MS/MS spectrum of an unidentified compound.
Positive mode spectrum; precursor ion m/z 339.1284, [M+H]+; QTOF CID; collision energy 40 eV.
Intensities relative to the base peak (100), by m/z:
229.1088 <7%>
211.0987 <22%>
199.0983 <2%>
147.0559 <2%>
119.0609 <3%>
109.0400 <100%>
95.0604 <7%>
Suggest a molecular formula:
C18H18N4OS
Putative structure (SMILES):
Cn1nccc1C(=O)Nc1ccccc1N1CCc2sccc2C1
